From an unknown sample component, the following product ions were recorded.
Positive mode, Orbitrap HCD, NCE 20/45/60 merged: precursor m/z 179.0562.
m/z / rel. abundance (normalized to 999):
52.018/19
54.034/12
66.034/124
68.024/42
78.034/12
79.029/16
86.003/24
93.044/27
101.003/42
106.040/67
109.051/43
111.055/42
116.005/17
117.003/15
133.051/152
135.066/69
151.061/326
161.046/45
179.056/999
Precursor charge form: [M+H]+
Enter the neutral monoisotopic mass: 178.0491
What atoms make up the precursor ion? C7H7N4O2+
Main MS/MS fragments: 151.061 C6H7N4O+; 135.066 C6H7N4+; 133.051 C6H5N4+
What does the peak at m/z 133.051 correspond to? C6H5N4+
Loss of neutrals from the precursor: CO (carbon monoxide) to 151.061, CO2 (carbon dioxide) to 135.066, CH2O2 (formic acid (or H2O + CO)) to 133.051
What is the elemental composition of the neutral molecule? C7H6N4O2
Sum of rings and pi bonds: 7
Functional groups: carboxylic acid, pyrimidine
Annotation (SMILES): Cc1nc2ncnn2cc1C(=O)O
